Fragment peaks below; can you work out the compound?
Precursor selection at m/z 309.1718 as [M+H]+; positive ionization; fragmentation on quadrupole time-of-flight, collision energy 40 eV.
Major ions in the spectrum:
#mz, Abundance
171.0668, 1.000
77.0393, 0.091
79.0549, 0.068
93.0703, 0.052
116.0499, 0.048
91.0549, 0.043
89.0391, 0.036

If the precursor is [M+H]+, then M = 309.1718 - 1.0073 = 308.1645 Da.
Even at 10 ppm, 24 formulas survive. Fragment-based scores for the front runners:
C18H20N4O +2.6 ppm, 100%
C16H25N2O2P -2.7 ppm, 100%
C17H25ClN2O -3.3 ppm, 100%
C11H17FN10 +7.6 ppm, 100%
Fragment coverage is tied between C18H20N4O and C11H17FN10; the assignment is C18H20N4O (+2.6 ppm, RDBE 11).
Fragment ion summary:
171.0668 C9H7N4+, loss of C9H14O
93.0703 C7H9+, loss of C11H12N4O
91.0549 C7H7+, loss of C11H14N4O
79.0549 C6H7+, loss of C12H14N4O
77.0393 C6H5+, loss of C12H16N4O; phenyl
Substructure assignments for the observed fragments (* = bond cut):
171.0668 *Nc1c(C#N)nnc2ccccc12
Hence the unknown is n1nc2ccccc2c(NC(C2CC2)C(CO)C2CC2)c1C#N, corresponding to C18H20N4O.
